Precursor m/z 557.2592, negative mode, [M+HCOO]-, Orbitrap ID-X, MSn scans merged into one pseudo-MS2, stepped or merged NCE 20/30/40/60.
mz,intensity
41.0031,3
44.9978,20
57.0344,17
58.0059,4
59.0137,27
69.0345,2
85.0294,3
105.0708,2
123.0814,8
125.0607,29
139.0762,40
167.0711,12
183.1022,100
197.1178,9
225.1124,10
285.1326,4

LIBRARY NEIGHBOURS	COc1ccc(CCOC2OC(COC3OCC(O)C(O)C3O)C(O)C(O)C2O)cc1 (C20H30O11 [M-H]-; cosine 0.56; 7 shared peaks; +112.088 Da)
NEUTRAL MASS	512.2621
FORMULA	C26H40O10
CLASS	Lipids and lipid-like molecules > Saccharolipids
SMILES	CC(C)(O)C1CC=C(C(=O)OCC2OC(OC(=O)C3=CCC(C(C)(C)O)CC3)C(O)C(O)C2O)CC1
NAME	Cuniloside B
REPORTED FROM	Eucalyptus globulus, Eucalyptus polybractea and 3 more
